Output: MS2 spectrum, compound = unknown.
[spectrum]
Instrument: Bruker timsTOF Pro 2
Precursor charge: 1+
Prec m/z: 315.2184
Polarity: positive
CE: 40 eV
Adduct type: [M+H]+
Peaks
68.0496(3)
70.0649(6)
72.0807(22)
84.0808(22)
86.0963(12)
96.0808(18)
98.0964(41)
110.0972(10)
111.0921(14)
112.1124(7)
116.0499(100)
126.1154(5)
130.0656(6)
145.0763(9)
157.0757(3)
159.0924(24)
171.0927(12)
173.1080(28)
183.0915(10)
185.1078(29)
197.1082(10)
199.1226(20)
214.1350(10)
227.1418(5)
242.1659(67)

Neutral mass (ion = [M+H]+): 315.2184 - 1.0073 = 314.2111 Da.
13 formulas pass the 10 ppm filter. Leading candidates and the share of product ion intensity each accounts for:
C18H26N4O +1.5 ppm, 99%
C8H24F2N10O +2.7 ppm, 65%
C11H23FN10 +6.4 ppm, 64%
We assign C18H26N4O, which fits the MS/MS peaks best (+1.5 ppm; RDBE = 8).
Formulas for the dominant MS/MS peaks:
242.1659 C15H20N3+, loss of C3H7NO
185.1078 C12H13N2+, loss of C6H14N2O
173.1080 C11H13N2+, loss of C7H14N2O
116.0499 C8H6N+, loss of C10H21N3O
98.0964 C6H12N+, loss of C12H15N3O
Best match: CC(C(=O)N(C)C)N1CCCN(Cc2ccc(C#N)cc2)CC1 [C18H26N4O]
Stereochemistry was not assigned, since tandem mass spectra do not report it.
